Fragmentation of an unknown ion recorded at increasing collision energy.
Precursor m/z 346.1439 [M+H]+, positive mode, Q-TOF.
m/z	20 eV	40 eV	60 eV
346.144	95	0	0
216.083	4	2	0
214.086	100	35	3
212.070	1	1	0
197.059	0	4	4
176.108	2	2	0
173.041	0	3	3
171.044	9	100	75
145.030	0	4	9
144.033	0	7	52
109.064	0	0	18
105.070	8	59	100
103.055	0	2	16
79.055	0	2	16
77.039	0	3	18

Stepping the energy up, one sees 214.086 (C8H13ClN5+) lose its lead to 105.070 (C8H9+).
{"fragments": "214.086 C8H13ClN5+; 171.044 C6H8ClN4+; 105.070 C8H9+; 103.055 C8H7+; 79.055 C6H7+; 77.039 C6H5+", "formula": "C17H20ClN5O", "smiles": "Cc1ccccc1CC(=O)N1CCN(c2ncnc(N)c2Cl)CC1"}
